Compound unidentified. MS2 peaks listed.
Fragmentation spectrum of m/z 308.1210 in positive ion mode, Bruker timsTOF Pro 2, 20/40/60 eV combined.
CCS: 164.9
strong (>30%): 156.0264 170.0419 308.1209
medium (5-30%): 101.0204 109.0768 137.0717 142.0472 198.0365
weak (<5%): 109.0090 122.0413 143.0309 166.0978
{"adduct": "[M+H]+", "neutral_mass": "307.1132", "precursor_ion": "C15H16F2N3O2+", "fragments": "198.0365 C9H6F2NO2+; 170.0419 C8H6F2NO+; 156.0264 C7H4F2NO+; 142.0472 C7H6F2N+; 101.0204 C5H3F2+", "formula": "C15H15F2N3O2", "rdbe": "9", "groups": "amide; benzene ring; pyrazole; aryl fluoride", "smiles": "O1CCN(C(=O)c2cc(CC)nn2C)c2c(F)ccc(F)c21"}
